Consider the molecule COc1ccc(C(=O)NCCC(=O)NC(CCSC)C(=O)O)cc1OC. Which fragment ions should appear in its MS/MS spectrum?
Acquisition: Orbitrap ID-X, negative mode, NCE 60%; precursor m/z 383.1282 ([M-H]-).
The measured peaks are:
strong (>30%): 41.9979 [CNO-] 46.9954 [CH3S-]
medium (5-30%): 148.0424
weak (<5%): 96.0446
